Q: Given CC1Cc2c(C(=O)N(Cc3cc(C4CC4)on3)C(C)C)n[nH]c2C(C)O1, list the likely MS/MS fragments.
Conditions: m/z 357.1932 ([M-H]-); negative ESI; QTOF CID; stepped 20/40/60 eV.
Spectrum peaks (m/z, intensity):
108.046 999
357.193 664
236.140 126
107.061 63
192.114 62
65.998 32
314.139 30
151.088 20
